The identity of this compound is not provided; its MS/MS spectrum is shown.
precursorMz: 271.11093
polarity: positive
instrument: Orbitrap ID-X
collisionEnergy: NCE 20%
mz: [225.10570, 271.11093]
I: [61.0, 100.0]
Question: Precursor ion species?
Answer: [M+H]+
Question: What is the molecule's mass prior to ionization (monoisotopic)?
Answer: 270.1038
Question: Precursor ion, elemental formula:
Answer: C12H19N2O3S+
Question: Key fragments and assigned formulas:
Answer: 225.10570 C11H17N2OS+
Question: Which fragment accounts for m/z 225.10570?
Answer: C11H17N2OS+
Question: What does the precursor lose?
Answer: CH2O2 (formic acid (or H2O + CO)) to 225.10570
Question: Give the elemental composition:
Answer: C12H18N2O3S
Question: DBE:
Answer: 5
Question: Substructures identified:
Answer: carboxylic acid, amide, thiazole
Question: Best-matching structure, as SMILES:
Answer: O=C(NC(C(=O)O)C(C)CC)c1sc(C)nc1C
